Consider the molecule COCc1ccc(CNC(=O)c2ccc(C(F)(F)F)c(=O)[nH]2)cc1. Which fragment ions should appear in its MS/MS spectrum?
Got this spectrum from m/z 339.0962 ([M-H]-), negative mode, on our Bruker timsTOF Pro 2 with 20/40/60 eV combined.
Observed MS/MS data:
major [>30%]:
339.0967 [C16H14F3N2O3-], 162.0176 [C6H3F3NO-]
moderate [5-30%]:
142.0113 [C6H2F2NO-], 114.0167, 94.0104
minor [<5%]:
122.0043 [C6HFNO-], 94.9943, 74.0040 [C5N-]
